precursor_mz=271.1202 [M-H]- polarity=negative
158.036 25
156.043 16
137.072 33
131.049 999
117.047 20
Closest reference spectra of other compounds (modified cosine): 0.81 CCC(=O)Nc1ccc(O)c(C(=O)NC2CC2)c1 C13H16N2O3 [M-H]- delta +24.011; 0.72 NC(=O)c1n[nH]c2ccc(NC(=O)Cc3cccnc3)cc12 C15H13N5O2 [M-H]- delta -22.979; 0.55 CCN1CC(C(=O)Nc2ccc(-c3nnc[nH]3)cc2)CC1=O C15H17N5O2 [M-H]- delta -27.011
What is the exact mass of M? 272.1273
Identify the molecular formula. C14H16N4O2
SMILES: CC(c1nc(-c2ccc(NC(N)=O)cc2)no1)C1CC1
Instrument: Bruker timsTOF Pro 2
Collision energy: 60 eV
CCS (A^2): 174.2
